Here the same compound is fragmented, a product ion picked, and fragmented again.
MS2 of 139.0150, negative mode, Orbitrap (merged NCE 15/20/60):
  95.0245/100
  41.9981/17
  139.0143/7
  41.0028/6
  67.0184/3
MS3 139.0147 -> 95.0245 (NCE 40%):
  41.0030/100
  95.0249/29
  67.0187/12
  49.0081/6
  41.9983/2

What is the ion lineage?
C5H3N2O3- -(CO2)-> C4H3N2O-
- Precursor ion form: [M-H]-
- Provide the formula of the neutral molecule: C5H4N2O3
- Proposed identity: 6-hydroxypyridazine-3-carboxylic acid
- Elucidated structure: n1[nH]c(=O)ccc1C(=O)O
